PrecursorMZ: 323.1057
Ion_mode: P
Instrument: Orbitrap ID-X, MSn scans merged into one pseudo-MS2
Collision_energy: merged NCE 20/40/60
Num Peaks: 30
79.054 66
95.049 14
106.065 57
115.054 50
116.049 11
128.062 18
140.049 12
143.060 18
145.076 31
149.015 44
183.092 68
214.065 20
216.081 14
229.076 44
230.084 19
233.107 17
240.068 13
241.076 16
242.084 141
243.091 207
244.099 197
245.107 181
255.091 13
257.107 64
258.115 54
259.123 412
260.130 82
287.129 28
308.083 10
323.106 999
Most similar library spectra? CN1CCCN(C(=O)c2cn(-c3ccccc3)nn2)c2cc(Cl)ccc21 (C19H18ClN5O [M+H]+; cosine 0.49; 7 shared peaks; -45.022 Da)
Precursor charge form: [M+H]+
If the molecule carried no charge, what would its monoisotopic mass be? 322.0985
Determine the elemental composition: C18H15ClN4
Fragment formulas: 257.107 C18H13N2+; 244.099 C17H12N2+; 243.091 C17H11N2+; 242.084 C17H10N2+; 79.054 C6H7+
Identified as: 7-chloro-8,10-dimethyl-3-phenyl-5,10-dihydropyridazino[3,4-b]quinoxaline
Which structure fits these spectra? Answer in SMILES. Cc1cc2c(cc1Cl)Nc1cc(-c3ccccc3)nnc1N2C
